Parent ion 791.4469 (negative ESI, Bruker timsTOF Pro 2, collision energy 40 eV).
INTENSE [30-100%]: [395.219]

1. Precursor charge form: [2M-H]-
2. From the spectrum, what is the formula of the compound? C21H28N6O2
3. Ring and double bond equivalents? 11
